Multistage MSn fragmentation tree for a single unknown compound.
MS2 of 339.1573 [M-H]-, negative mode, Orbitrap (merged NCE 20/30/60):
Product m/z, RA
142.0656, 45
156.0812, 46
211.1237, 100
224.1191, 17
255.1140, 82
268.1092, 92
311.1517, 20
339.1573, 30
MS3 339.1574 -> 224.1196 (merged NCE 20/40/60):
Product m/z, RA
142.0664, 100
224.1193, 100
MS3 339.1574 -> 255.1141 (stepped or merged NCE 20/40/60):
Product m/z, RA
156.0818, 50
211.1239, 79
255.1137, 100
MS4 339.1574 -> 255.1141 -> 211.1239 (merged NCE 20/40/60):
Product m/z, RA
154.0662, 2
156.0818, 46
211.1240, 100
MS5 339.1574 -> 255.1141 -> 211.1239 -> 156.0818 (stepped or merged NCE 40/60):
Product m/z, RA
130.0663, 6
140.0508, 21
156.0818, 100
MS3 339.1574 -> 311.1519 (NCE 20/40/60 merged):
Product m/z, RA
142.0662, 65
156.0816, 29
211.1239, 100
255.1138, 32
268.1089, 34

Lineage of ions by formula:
C17H19N6O2- -(C2H4N4)-> C15H15N2O2- -(CO2)-> C14H15N2- -(C3H5N)-> C11H10N-
C17H19N6O2- -(N2)-> C17H19N4O2-
- Which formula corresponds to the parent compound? C17H20N6O2
- Annotated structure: Cn1nnc(CN2CCC(c3c[nH]c4ccc(C(=O)O)cc34)CC2)n1
